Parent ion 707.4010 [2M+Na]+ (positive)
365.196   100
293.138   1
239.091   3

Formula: C19H26N4O2
Fragments: 365.196 C19H26N4NaO2+
Smiles: CCOC1CC(N(C)C(=O)c2cnn3ccc(C)nc23)C12CCCC2
Name: N-{3-ethoxyspiro[3.4]octan-1-yl}-N,5-dimethylpyrazolo[1,5-a]pyrimidine-3-carboxamide
Instrument: Bruker timsTOF Pro 2
Collision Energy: 60 eV
Ccs: 267.1
